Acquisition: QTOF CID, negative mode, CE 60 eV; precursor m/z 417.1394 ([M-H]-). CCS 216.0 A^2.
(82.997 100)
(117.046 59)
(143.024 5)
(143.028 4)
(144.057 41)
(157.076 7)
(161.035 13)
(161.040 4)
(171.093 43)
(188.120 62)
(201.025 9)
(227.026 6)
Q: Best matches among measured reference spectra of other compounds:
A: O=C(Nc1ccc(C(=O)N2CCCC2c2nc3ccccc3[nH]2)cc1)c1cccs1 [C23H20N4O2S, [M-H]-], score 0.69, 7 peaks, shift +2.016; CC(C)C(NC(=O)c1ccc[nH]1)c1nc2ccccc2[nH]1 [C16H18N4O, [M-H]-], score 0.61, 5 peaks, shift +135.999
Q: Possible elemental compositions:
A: C23H22N4O2S (+0.8 ppm), C15H23F5N4O2S (+1.2 ppm), C9H24Cl2F4N10 (-7.6 ppm), C16H31ClO8S (+9.2 ppm); 185 CHNOPSFCl formulas within 10 ppm
Q: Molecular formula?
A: C23H22N4O2S
Q: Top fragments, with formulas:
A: 188.120 C11H14N3-; 117.046 C7H5N2-; 82.997 C4H3S-
Q: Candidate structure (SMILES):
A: CC(C)C(NC(=O)c1ccc(NC(=O)c2cccs2)cc1)c1nc2ccccc2[nH]1
Q: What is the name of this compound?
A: N-(4-{[1-(1H-1,3-benzodiazol-2-yl)-2-methylpropyl]carbamoyl}phenyl)thiophene-2-carboxamide
